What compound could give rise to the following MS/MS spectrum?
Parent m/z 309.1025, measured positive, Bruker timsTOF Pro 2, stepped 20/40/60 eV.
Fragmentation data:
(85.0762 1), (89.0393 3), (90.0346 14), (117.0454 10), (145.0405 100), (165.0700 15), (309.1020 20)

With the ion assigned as [M+H]+, the free molecule has mass 309.1025 - 1.0073 = 308.0952.
55 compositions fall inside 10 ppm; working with C13H16N4O3S (+3.0 ppm; RDBE 8).
Fragment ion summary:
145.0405 C8H5N2O+, loss of C5H12N2O2S
117.0454 C7H5N2+, loss of C6H12N2O3S
Substructures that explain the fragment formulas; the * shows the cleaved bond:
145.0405 *C(=O)c1n[nH]c2ccccc12
117.0454 *c1n[nH]c2ccccc12
Identified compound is 3-(4-methanesulfonylpiperazine-1-carbonyl)-1H-indazole; C13H16N4O3S; c1cccc2[nH]nc(C(=O)N3CCN(S(C)(=O)=O)CC3)c12
